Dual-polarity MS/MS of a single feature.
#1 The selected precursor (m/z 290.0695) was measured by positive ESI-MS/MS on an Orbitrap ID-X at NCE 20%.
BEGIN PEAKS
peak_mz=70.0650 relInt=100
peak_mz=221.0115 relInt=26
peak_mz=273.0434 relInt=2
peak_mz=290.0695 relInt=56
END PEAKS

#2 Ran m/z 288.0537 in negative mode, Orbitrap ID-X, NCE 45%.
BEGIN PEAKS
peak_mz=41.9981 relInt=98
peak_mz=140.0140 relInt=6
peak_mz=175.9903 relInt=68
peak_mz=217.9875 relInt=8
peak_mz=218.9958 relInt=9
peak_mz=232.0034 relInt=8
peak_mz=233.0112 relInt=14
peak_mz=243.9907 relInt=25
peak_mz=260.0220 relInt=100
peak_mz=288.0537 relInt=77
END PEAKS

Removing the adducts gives 289.0622 from 290.0695 as [M+H]+; 289.0610 from 288.0537 as [M-H]-.
FORMULA	C14H12ClN3O2
FRAGMENTS	from the [M+H]+ precursor, 221.0115 C10H6ClN2O2+, 70.0650 C4H8N+
SMILES	O=c1nc(C2CCCN2)[nH]c2c1oc1ccc(Cl)cc12
